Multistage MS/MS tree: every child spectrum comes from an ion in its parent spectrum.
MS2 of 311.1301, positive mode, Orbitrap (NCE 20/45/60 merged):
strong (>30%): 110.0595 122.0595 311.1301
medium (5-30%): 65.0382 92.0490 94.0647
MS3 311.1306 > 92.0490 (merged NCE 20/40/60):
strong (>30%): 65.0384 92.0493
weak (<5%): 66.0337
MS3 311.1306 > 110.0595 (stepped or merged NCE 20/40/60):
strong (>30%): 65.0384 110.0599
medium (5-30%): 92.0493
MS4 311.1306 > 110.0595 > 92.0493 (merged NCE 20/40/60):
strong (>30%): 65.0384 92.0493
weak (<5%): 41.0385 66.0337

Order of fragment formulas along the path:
C17H16FN4O+ -(C11H10FN3O)-> C6H6N+
C17H16FN4O+ -(C11H8FN3)-> C6H8NO+ -(H2O)-> C6H6N+
The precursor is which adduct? [M+H]+
Give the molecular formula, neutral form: C17H15FN4O
Proposed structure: COc1ncccc1CNc1ncnc(-c2ccccc2)c1F
